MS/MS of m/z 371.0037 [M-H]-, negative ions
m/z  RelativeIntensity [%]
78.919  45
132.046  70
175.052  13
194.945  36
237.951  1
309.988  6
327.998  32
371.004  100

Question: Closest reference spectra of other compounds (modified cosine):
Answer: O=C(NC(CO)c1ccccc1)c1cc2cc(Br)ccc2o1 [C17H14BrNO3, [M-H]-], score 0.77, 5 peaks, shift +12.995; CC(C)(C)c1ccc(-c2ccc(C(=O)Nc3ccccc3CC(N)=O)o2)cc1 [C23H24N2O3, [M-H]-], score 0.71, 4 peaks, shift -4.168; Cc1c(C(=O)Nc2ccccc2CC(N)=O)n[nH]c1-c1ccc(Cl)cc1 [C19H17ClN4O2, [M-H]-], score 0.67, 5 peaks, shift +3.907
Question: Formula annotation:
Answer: C17H13BrN2O3
Question: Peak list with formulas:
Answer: 194.945 C8H4BrO-, 132.046 C8H6NO-, 78.919 Br-
Question: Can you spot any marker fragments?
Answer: 78.919 = bromide
Question: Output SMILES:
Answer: NC(=O)Cc1ccccc1NC(=O)c1cc2cccc(Br)c2o1
Question: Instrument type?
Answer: Bruker timsTOF Pro 2
Question: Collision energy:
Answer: stepped 20/40/60 eV
Question: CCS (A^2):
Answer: 178.2
